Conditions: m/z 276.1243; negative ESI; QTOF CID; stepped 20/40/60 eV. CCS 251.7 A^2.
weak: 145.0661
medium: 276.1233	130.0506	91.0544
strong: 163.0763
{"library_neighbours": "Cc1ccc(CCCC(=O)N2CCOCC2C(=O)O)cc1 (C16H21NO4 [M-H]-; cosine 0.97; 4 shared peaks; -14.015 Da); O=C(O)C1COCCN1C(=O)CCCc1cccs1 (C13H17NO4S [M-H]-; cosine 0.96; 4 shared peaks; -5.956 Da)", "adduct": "[M-H]-", "neutral_mass": "277.1314", "formula": "C15H19NO4", "fragments": "130.0506 C5H8NO3-; 91.0544 C7H7-", "smiles": "O=C(O)C1COCCN1C(=O)CCCc1ccccc1"}
